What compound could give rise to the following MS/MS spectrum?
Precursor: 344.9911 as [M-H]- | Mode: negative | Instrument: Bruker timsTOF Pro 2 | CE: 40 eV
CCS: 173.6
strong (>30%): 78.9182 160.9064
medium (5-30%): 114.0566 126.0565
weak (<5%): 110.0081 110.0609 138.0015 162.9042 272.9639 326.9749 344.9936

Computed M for [M-H]-: 344.9911 + 1.0073 = 345.9984
Allowing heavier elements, C12H15BrN2O3S fits at -0.9 ppm (RDBE 6).
Fragment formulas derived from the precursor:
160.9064 C4H2BrS-, loss of C8H12N2O3
126.0565 C6H8NO2-, loss of C6H6BrNOS
114.0566 C5H8NO2-, loss of C7H6BrNOS
78.9182 Br-, loss of C12H14N2O3S; bromide
The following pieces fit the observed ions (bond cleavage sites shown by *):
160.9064 *c1cc(Br)cs1
126.0565 *CN1CCCC1C(=O)O
114.0566 *N1CCCC1C(=O)O
Verdict: O=C(CN1CCCC1C(=O)O)NCc1cc(Br)cs1 (formula C12H15BrN2O3S).
